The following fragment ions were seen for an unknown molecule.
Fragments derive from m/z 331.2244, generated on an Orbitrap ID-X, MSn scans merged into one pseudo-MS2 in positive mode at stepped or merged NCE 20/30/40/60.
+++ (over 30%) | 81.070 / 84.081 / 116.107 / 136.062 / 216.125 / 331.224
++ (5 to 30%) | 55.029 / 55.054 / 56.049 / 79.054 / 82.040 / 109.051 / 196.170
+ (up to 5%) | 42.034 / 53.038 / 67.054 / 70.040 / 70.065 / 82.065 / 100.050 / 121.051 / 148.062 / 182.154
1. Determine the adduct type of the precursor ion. [M+H]+
2. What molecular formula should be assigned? C17H26N6O
3. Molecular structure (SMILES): COC1CCN(C2(CNc3cncc4ncnn34)CCCC2)CC1
